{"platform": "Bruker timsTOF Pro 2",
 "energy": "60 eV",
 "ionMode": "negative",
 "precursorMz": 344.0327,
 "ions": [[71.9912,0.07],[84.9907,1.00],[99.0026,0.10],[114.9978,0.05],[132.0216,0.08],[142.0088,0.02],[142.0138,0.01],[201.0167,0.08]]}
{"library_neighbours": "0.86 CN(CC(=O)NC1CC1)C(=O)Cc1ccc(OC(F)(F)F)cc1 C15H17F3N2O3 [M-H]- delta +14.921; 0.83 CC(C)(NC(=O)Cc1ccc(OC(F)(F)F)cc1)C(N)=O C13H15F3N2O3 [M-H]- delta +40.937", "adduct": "[M-H]-", "formula": "C13H10F3N3O3S", "fragments": "201.0167 C9H4F3O2-; 99.0026 C3H3N2S-; 84.9907 CF3O-", "smiles": "NC(=O)c1csc(NC(=O)Cc2ccc(OC(F)(F)F)cc2)n1"}
